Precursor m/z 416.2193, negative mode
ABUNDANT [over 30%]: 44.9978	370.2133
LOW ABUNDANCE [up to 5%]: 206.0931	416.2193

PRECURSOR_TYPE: [M+HCOO]-
Provide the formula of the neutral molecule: C21H29N3O3
Translate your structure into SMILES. CC(C)OCc1ccccc1CC(=O)NC1CC(Cn2cccn2)CC1O
Which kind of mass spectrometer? Orbitrap ID-X
Which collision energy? NCE 15
